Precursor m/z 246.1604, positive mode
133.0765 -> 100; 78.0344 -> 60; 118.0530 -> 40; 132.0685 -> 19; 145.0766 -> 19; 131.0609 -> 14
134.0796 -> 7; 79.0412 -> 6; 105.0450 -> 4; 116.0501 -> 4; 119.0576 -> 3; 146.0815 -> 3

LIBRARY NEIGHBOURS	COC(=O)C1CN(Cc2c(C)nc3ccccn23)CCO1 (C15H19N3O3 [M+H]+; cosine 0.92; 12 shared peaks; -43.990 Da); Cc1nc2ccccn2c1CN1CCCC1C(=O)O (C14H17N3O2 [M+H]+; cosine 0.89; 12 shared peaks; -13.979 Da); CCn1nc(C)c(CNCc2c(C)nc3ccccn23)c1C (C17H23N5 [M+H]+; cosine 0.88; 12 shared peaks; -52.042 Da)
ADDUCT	[M+H]+
FORMULA	C14H19N3O
PRECURSOR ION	C14H20N3O+
SMILES	Cc1nc2ccccn2c1CNC1CCOCC1
NAME	N-({2-methylimidazo[1,2-a]pyridin-3-yl}methyl)oxan-4-amine
INSTRUMENT	Bruker timsTOF Pro 2
COLLISION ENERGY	60 eV
CCS	159.9
